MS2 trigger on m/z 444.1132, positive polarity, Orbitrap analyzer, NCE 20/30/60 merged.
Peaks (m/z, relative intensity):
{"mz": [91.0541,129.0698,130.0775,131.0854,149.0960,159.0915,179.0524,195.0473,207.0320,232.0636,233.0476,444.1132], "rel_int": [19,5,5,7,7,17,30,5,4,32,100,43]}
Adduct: [M+H]+
Neutral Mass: 443.1070
Precursor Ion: C22H23ClN3O3S+
Fragments: 233.0476 C12H10ClN2O+; 232.0636 C12H11ClN3+; 179.0524 C10H11OS+; 159.0915 C10H11N2+; 91.0541 C7H7+
Formula: C22H22ClN3O3S
Groups: sulfonamide; benzene ring; aryl chloride
Smiles: O=c1ccc(-c2ccc(Cl)cc2)nn1CCNS(=O)(=O)c1ccc2c(c1)CCCC2
